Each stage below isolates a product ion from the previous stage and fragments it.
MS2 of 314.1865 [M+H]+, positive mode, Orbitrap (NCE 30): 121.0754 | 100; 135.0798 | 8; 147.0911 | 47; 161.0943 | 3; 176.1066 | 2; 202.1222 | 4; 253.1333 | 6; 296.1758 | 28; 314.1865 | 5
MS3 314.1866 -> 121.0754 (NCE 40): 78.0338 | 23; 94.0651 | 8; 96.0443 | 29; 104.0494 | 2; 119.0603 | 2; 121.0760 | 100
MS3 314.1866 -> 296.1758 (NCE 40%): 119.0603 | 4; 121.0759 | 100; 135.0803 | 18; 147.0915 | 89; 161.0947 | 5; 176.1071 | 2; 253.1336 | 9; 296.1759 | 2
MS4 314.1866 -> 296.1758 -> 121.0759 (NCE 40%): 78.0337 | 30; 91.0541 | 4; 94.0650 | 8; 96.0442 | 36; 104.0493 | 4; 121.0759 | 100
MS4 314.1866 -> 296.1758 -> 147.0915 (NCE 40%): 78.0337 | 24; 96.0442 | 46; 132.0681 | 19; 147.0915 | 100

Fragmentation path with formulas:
C18H24N3O2+ -(C11H15NO2)-> C7H9N2+
C18H24N3O2+ -(H2O)-> C18H22N3O+ -(C11H13NO)-> C7H9N2+
C18H24N3O2+ -(H2O)-> C18H22N3O+ -(C9H11NO)-> C9H11N2+
{"formula": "C18H23N3O2", "smiles": "COc1ccc(C(O)CN2CCN(c3ccccn3)CC2)cc1", "name": "1-(4-METHOXYPHENYL)-2-[4-(PYRIDIN-2-YL)PIPERAZIN-1-YL]ETHAN-1-OL"}
